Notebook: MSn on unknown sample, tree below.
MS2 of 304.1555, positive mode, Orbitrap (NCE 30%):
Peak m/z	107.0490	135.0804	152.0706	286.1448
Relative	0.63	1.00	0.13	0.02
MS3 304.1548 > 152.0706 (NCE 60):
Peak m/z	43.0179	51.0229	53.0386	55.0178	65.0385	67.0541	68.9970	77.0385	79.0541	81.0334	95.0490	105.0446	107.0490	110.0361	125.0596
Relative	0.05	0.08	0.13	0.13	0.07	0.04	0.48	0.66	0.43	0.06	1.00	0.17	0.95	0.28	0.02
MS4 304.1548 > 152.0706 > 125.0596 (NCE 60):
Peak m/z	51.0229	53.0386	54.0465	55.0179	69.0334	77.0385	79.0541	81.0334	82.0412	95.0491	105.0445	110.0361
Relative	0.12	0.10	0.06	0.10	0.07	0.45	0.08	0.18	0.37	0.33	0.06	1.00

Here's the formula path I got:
C17H22NO4+ -(C9H12O2)-> C8H10NO2+ -(CHN)-> C7H9O2+
1. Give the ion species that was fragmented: [M+H]+
2. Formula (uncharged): C17H21NO4
3. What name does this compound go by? fenoterol
4. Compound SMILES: CC(Cc1ccc(O)cc1)NCC(O)c1cc(O)cc(O)c1
